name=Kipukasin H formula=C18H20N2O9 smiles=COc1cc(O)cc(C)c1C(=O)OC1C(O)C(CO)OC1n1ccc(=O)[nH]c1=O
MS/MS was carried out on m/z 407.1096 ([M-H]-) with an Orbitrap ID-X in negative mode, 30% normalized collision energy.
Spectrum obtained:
{"mass_to_charge": [111.0197,122.0372,137.0606,181.0505],
 "rel": [1000,46,290,287]}
